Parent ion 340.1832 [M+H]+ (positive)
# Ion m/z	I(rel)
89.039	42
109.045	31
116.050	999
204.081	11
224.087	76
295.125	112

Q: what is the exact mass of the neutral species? 339.1747. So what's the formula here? C20H22FN3O. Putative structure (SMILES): CN(C)CCN(Cc1cccc(C#N)c1)C(=O)Cc1ccc(F)cc1. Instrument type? Bruker timsTOF Pro 2. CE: 40 eV. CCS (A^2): 182.1.
